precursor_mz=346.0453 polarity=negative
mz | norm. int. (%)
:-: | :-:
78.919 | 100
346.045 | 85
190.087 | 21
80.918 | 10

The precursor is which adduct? [M-H]-. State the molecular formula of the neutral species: C17H18BrNO2. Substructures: amide; phenol; benzene ring; aryl bromide. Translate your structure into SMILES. CC(C)(C)c1ccc(O)c(NC(=O)c2ccccc2Br)c1. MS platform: Bruker timsTOF Pro 2. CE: 20 eV. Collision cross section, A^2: 178.5.
